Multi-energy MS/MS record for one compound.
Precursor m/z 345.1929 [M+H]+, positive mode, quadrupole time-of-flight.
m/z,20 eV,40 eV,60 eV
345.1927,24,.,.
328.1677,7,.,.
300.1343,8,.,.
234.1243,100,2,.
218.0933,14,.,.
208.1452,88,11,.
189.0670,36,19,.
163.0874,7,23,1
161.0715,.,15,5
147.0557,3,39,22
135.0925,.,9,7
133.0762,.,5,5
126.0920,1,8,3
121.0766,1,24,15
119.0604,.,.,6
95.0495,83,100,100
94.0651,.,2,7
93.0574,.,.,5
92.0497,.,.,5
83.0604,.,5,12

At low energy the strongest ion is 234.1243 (C12H16N3O2+), but at high energy 95.0495 (C6H7O+) outgrows it.
FRAGMENTS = 234.1243 C12H16N3O2+, 218.0933 C11H12N3O2+, 208.1452 C11H18N3O+, 189.0670 C10H9N2O2+, 163.0874 C9H11N2O+, 161.0715 C9H9N2O+, 147.0557 C8H7N2O+, 121.0766 C7H9N2+
FORMULA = C18H24N4O3
SMILES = C1CC(C(=O)NCc2occc2C)C(c2ccnn2C)N(CC)C1=O
